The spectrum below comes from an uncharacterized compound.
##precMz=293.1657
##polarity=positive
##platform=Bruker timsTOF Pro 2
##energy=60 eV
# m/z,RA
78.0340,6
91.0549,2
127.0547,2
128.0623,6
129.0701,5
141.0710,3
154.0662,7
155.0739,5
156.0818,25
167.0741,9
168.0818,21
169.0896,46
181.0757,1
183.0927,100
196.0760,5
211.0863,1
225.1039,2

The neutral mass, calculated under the [M+H]+ assumption, is 293.1657 - 1.0073 = 292.1584 Da.
Mass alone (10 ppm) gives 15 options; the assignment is C19H20N2O, error +2.9 ppm, RDBE 11.
Key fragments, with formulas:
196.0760 C13H10NO+, loss of C6H11N
183.0927 C12H11N2+, loss of C7H10O
169.0896 C12H11N+, loss of C7H10NO
168.0818 C12H10N+, loss of C7H11NO
167.0741 C12H9N+, loss of C7H12NO
156.0818 C11H10N+, loss of C8H11NO
155.0739 C11H9N+, loss of C8H12NO
154.0662 C11H8N+, loss of C8H13NO
78.0340 C5H4N+, loss of C14H17NO
Portions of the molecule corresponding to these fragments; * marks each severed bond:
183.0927 *NCc1ccc(-c2cccnc2)cc1
169.0896 *Cc1ccc(-c2cccnc2)cc1
168.0818 *Cc1ccc(-c2cccnc2)cc1
167.0741 *Cc1ccc(-c2cccnc2)cc1
The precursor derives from 2-(cyclopent-2-en-1-yl)-N-{[4-(pyridin-3-yl)phenyl]methyl}acetamide (C19H20N2O), SMILES O=C(CC1C=CCC1)NCc1ccc(-c2cccnc2)cc1.
